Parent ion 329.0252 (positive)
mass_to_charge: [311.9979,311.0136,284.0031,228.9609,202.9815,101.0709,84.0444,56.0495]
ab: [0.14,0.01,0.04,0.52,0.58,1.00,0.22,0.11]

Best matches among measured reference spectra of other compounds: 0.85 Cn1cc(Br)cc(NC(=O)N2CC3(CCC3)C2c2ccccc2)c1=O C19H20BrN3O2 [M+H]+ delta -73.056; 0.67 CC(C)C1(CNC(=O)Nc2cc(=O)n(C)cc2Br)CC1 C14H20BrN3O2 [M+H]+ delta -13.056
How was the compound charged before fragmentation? [M+H]+
Identify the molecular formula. C11H13BrN4O3
Which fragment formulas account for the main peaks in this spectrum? 311.9979 C11H11BrN3O3+; 284.0031 C10H11BrN3O2+; 228.9609 C7H6BrN2O2+; 202.9815 C6H8BrN2O+; 101.0709 C4H9N2O+; 84.0444 C4H6NO+; 56.0495 C3H6N+
Calculate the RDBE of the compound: 7
Substructure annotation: amide; urea; pyridine; aryl bromide
Structure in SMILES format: n1(C)cc(Br)cc(NC(=O)NC2(C(N)=O)CC2)c1=O
What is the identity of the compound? 1-{[(5-bromo-1-methyl-2-oxo-1,2-dihydropyridin-3-yl)carbamoyl]amino}cyclopropane-1-carboxamide
Instrument: Orbitrap ID-X
Which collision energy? 20% (normalized)
